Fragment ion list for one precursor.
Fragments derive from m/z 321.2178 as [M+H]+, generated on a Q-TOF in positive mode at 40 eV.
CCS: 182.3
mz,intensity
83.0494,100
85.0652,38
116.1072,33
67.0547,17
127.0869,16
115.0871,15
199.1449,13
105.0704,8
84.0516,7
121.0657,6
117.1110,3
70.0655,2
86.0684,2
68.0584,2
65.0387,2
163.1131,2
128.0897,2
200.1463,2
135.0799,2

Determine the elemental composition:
C18H28N2O3
Molecule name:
3-[1-(2,6-dimethylphenoxy)propan-2-yl]-1-methyl-1-(oxan-4-yl)urea
Top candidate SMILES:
Cc1cccc(C)c1OCC(C)NC(=O)N(C)C1CCOCC1
